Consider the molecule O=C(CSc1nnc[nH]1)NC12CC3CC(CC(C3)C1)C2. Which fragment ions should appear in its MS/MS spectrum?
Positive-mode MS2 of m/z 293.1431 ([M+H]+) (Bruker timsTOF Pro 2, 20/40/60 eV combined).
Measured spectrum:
MZ, Height, Annotation
135.1174, 1000, C10H15+
293.1441, 261, C14H21N4OS+
93.0703, 127, C7H9+
79.0546, 91, C6H7+
107.0860, 90, C8H11+
77.0391, 48, 
91.0546, 38, 
81.0702, 32, C6H9+
CCS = 174.3
